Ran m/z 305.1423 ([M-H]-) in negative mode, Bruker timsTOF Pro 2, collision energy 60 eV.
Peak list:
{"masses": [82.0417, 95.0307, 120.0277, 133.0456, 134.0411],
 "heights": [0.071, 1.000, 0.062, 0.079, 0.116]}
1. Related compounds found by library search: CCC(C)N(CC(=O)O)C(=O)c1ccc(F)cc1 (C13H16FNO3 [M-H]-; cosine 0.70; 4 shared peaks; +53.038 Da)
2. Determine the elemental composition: C15H19FN4O2
3. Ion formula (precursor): C15H18FN4O2-
4. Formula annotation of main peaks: 134.0411 C8H5FN-; 133.0456 C9H6F-; 95.0307 C6H4F-
5. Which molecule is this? 4-{[(4-fluorophenyl)methyl][(1-methyl-1H-1,2,3-triazol-4-yl)methyl]amino}butanoic acid
6. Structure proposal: Cn1cc(CN(CCCC(=O)O)Cc2ccc(F)cc2)nn1
